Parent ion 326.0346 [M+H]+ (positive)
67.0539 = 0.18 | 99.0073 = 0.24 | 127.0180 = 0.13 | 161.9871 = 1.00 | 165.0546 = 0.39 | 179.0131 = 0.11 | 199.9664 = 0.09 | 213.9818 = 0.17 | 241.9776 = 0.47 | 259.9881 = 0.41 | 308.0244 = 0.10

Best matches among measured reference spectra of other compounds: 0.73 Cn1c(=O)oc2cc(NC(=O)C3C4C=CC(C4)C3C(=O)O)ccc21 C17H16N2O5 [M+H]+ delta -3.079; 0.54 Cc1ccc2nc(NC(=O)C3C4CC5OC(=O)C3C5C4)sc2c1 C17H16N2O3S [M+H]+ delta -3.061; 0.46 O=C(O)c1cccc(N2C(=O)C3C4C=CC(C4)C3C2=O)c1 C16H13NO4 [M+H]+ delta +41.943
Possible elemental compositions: C15H13Cl2NO3 (+0.2 ppm), C14H7N5O3S (+1.1 ppm), C10H12FNO8S (+1.7 ppm), C9H8ClN9OS (+3.8 ppm), C8H10Cl2FN7O2 (+5.0 ppm); 42 CHNOPSFCl formulas within 5 ppm
Molecular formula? C15H13Cl2NO3
Which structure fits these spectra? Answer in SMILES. O=C(O)C1C2C=CC(C2)C1C(=O)Nc1ccc(Cl)c(Cl)c1
Which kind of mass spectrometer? Orbitrap ID-X
Collision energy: stepped or merged NCE 15/20/60
